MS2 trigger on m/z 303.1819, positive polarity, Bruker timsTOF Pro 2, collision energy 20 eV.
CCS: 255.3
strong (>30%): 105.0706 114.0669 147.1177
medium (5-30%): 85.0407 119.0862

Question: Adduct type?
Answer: [M+H]+
Question: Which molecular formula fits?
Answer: C16H22N4O2
Question: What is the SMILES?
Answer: Cc1noc(CNC(=O)NCc2ccccc2CC(C)C)n1
